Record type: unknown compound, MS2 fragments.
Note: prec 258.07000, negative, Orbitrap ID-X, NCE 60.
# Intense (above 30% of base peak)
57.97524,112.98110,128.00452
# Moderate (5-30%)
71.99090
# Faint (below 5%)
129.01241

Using [M-H]-, the arithmetic 258.07000 + 1.0073 gives 259.0773 Da for M.
12 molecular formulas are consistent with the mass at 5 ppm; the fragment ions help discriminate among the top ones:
C11H15FNO3P -0.3 ppm, 67%
C12H15ClFNO2 -1.0 ppm, 67%
C13H13N3OS -2.5 ppm, 100%
C5H15ClFN7S -3.6 ppm, 100%
Tied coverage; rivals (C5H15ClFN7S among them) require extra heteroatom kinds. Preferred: C13H13N3OS, -2.5 ppm, RDBE 9.
Main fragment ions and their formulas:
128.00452 C4H4N2OS-, loss of C9H8N
112.98110 C3HN2OS-, loss of C10H11N
71.99090 C2H2NS-, loss of C11H10N2O
57.97524 CNS-, loss of C12H12N2O
Fragments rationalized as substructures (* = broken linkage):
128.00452 *C1NC(=S)N(C)C1=O
112.98110 *C1NC(=S)N(*)C1=O
71.99090 *C(=S)N(*)C
Class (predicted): Amino acids, peptides, and analogues
Pretty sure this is Necrostatin-1, C13H13N3OS, SMILES CN1C(=O)C(Cc2c[nH]c3ccccc23)NC1=S.
